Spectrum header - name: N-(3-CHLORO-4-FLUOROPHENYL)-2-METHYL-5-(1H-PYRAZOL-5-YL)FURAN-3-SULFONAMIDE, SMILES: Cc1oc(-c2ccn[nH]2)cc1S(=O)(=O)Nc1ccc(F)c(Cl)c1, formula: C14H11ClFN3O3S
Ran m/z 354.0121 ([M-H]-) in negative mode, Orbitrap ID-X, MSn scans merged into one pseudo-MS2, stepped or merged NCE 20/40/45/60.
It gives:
(354.0119,76) | (207.9636,3) | (186.0126,11)
(147.0563,2) | (146.0484,4) | (145.0406,11)
(144.0020,100) | (142.9942,4) | (131.0249,4)
(117.0458,6) | (108.0255,4) | (104.0380,4)
(88.0192,3) | (65.0144,4) | (51.0239,5)
